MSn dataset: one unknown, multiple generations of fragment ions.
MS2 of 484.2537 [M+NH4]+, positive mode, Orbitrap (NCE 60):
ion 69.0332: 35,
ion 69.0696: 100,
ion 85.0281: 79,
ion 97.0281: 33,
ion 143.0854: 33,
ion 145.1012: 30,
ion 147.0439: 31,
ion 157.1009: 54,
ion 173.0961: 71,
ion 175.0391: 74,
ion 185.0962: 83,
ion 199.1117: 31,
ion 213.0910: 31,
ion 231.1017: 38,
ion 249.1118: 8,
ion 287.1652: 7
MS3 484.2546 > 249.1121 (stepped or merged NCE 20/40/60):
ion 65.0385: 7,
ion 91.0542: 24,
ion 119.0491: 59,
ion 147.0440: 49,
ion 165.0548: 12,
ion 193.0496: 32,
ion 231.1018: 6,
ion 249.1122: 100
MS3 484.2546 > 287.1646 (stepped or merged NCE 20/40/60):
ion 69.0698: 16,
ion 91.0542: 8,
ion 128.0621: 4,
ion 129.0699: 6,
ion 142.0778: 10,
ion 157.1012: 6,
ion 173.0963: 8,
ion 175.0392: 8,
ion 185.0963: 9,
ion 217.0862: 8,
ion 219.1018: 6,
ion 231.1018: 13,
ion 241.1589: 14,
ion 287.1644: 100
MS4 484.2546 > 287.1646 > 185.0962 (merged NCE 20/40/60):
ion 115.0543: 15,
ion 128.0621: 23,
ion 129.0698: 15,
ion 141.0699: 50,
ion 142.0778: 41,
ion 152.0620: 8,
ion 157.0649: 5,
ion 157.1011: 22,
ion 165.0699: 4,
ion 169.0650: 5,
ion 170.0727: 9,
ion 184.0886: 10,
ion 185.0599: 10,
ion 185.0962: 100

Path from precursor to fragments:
C24H38NO9+ -(C10H21NO5)-> C14H17O4+
C24H38NO9+ -(C6H15NO6)-> C18H23O3+ -(C5H10O2)-> C13H13O+
Q: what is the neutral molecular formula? C24H34O9
Structure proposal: CC(C)=CCc1cc(OC2OC(CO)C(O)C(O)C2O)cc(CC=C(C)C)c1C(O)C(=O)O
